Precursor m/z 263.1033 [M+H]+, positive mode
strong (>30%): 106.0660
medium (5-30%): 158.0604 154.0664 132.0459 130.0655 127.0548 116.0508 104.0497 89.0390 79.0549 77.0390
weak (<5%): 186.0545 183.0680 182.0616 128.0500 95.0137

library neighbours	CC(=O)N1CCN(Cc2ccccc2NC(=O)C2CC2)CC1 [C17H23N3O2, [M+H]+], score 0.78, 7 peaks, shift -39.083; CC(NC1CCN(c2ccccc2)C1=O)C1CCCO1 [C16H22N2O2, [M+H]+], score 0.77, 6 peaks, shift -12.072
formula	C13H14N2O4
fragments	132.0459 C8H6NO+; 106.0660 C7H8N+; 104.0497 C7H6N+; 79.0549 C6H7+; 77.0390 C6H5+
diagnostic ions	77.0390 = phenyl
groups	carboxylic acid, amide, benzene ring
smiles	NC(=O)Cc1ccc(NC(=O)C2(C(=O)O)CC2)cc1
name	1-{[4-(carbamoylmethyl)phenyl]carbamoyl}cyclopropane-1-carboxylic acid
instrument	Bruker timsTOF Pro 2
collision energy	60 eV
ccs	164.3
